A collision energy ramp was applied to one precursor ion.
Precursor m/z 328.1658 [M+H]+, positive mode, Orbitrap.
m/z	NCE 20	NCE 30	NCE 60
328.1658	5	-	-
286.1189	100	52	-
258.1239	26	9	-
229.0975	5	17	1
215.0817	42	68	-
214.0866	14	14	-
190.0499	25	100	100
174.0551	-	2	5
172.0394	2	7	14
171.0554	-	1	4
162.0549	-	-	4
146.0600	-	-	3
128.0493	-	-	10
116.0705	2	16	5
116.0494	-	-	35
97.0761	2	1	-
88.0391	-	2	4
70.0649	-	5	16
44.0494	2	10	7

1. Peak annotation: 286.1189 C15H16N3O3+; 258.1239 C14H16N3O2+; 229.0975 C13H13N2O2+; 215.0817 C12H11N2O2+; 214.0866 C13H12NO2+; 172.0394 C10H6NO2+; 116.0494 C8H6N+; 70.0649 C4H8N+
2. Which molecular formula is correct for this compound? C18H21N3O3
3. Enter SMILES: CCCOc1nc2ccccc2cc1C(=O)N1CCCNC(=O)C1
